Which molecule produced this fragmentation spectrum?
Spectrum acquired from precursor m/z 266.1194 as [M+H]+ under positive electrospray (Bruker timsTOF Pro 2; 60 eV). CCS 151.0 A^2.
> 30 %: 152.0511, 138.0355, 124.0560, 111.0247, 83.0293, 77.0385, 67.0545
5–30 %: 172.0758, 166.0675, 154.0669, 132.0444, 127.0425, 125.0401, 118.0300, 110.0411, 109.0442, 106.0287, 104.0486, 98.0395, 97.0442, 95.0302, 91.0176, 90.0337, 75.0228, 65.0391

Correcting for [M+H]+, the parent compound comes out at 266.1194 - 1.0073 = 265.1121 Da.
Accurate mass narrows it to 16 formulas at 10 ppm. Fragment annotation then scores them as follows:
C14H16FNO3 +2.6 ppm, 92%
C8H17FN5O2P +6.5 ppm, 79%
C9H19N3O4S +9.4 ppm, 75%
C14H16FNO3 explains the most fragment signal, so it is taken as the formula (+2.6 ppm, 7 rings plus double bonds).
MS2 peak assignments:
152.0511 C8H7FNO+, loss of C6H10O2
138.0355 C7H5FNO+, loss of C7H12O2
124.0560 C7H7FN+, loss of C7H10O3
111.0247 C6H4FO+, loss of C8H13NO2
83.0293 C5H4F+, loss of C9H13NO3
77.0385 C6H5+, loss of C8H12FNO3; phenyl
67.0545 C5H7+, loss of C9H10FNO3
The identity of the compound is C1CCOCC1C(=O)N1CCOc2cccc(F)c21, formula C14H16FNO3.
